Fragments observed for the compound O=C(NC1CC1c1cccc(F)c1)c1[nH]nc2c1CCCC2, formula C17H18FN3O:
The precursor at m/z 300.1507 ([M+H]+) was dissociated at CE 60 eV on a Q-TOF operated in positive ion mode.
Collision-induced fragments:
peak_list <- data.frame(mass_to_charge = c(77.039, 80.050, 91.055, 94.066, 104.050, 109.045, 115.055, 121.041, 133.045, 149.072),
  I = c(10, 4, 4, 7, 2, 3, 4, 13, 3, 100),
  annotation = c(NA, NA, "C7H7+", NA, NA, "C7H6F+", NA, "C6H5N2O+", "C9H6F+", "C8H9N2O+"))
Ion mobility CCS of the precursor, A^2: 176.3
